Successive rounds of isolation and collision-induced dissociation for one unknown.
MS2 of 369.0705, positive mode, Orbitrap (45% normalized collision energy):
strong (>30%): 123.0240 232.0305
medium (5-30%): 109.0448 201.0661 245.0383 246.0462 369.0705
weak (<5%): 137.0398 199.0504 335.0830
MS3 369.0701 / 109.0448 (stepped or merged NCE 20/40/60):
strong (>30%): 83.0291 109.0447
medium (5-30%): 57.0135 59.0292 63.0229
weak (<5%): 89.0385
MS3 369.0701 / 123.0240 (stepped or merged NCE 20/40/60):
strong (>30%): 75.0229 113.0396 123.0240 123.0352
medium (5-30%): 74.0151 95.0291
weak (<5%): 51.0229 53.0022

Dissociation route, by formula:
C19H14FN2O3S+, minus C12H8N2O3S gives C7H6F+
C19H14FN2O3S+, minus C12H10N2O2S gives C7H4FO+
1. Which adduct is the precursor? [M+H]+
2. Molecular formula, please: C19H13FN2O3S
3. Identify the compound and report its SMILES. S(CC(=O)c1ccc(F)cc1)c1ccc(-c2ccc3c(c2)OCO3)nn1
